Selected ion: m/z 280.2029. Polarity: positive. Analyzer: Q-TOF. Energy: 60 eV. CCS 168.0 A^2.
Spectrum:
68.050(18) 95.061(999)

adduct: [M+H]+
neutral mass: 279.1947
formula: C15H25N3O2
fragments: 95.061 C5H7N2+
smiles: CCOC(=O)C1(C(C)C)CCN(Cc2cnn(C)c2)C1
